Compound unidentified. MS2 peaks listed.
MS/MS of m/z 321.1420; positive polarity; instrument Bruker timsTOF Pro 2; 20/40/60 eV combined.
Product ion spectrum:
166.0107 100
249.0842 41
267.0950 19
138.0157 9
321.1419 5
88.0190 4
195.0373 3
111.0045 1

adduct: [M+H]+
neutral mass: 320.1336
precursor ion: C17H19F2N2O2+
formula: C17H18F2N2O2
groups: amide, nitrile, benzene ring, piperidine, aryl fluoride
name: 4-(4-cyclobutoxypiperidine-1-carbonyl)-3,5-difluorobenzonitrile
smiles: N#Cc1cc(F)c(C(=O)N2CCC(OC3CCC3)CC2)c(F)c1
